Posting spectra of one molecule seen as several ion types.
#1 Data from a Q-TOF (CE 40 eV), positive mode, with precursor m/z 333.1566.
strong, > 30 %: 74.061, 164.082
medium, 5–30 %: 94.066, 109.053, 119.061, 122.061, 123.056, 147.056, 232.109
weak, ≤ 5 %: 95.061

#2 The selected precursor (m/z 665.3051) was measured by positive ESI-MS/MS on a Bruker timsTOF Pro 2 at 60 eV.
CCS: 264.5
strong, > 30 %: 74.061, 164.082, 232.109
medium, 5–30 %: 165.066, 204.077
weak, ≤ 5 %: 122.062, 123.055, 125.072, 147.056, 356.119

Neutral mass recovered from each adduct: 332.1493 from 333.1566 as [M+H]+, 332.1489 from 665.3051 as [2M+H]+.
Best-fit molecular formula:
C16H20N4O4
Write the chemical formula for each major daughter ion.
from the [M+H]+ precursor, 232.109 C12H14N3O2+; 164.082 C8H10N3O+; 147.056 C8H7N2O+; 123.056 C6H7N2O+; 74.061 C3H8NO+
Proposed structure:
COCC(N)C(=O)Nc1ccc(OCc2noc(C3CC3)n2)cc1
